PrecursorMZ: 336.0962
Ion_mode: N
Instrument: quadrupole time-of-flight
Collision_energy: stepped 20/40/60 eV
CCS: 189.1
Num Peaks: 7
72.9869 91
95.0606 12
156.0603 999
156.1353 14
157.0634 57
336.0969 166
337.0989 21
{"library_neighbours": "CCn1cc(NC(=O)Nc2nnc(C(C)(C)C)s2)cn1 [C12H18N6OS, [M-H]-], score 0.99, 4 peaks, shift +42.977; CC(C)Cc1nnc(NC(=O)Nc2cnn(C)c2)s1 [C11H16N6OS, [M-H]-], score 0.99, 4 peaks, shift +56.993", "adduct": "[M-H]-", "formula": "C14H19N5OS2", "name": "3-(5-butyl-1,3,4-thiadiazol-2-yl)-1-[cyclopropyl(1,3-thiazol-2-yl)methyl]urea", "smiles": "CCCCc1nnc(NC(=O)NC(c2nccs2)C2CC2)s1"}
